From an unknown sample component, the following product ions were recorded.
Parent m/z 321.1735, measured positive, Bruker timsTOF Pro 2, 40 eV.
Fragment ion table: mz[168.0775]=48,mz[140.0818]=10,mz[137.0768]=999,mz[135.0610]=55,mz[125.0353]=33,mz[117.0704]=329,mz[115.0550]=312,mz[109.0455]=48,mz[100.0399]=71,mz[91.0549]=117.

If [M+H]+ is correct, the neutral compound is 321.1735 - 1.0073 = 320.1662 Da.
Accurate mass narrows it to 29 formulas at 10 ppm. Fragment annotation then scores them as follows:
C9H21FN10S +2.1 ppm, 77%
C16H21FN4O2 +4.3 ppm, 100%
C11H19F3N8 -7.0 ppm, 77%
C21H21FN2 -8.3 ppm, 92%
C9H18F2N10O +9.1 ppm, 77%
m/z 168.0775 fits C7H10N3O2+ from C16H21FN4O2 but has no sub-formula in C21H21FN2.
Fragment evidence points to C16H21FN4O2; deviation +4.3 ppm, 8 rings plus double bonds.
Key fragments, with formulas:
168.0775 C7H10N3O2+, loss of C9H12FN
137.0768 C9H10F+, loss of C7H12N4O2
135.0610 C9H8F+, loss of C7H14N4O2
125.0353 C5H5N2O2+, loss of C11H17FN2
117.0704 C9H9+, loss of C7H13FN4O2
109.0455 C7H6F+, loss of C9H16N4O2; fluorobenzyl
Our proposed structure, Cc1ccc(C(C)NC(=O)CCc2nc(N(C)C)no2)cc1F, matches the formula C16H21FN4O2.
